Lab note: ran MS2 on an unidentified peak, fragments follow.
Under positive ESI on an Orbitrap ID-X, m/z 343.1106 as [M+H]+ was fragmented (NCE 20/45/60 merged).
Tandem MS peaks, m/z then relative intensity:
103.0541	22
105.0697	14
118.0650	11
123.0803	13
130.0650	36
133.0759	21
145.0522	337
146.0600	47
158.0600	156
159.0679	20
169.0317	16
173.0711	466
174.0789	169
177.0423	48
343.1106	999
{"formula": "C18H18N2O3S", "smiles": "c1(CNS(=O)(=O)c2ccc(C)c(C)c2)cncc(-c2ccco2)c1"}
